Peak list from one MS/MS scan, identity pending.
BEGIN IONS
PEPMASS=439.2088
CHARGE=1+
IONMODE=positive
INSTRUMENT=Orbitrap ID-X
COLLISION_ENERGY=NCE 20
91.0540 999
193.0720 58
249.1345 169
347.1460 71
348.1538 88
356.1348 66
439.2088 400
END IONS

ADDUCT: [M+H]+
PRECURSOR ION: C22H27N6O4+
DIAGNOSTIC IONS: 91.0540 = benzyl/tropylium
FORMULA: C22H26N6O4
GROUPS: ester, benzene ring, imidazole, pyrimidine
SMILES: Cn1c(=O)c2c(nc3n2CC(C(C)(C)C)=NN3CC(=O)OCc2ccccc2)n(C)c1=O
